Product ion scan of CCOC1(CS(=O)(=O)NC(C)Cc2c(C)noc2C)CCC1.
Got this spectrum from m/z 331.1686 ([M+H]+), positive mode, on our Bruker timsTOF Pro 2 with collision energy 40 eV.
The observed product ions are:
m/z 67.0549 (I 178) m/z 81.0578 (I 151) m/z 94.0656 (I 127) m/z 95.0735 (I 218) m/z 96.0812 (I 936) m/z 110.0605 (I 128) m/z 138.0920 (I 1000) m/z 155.1185 (I 274)
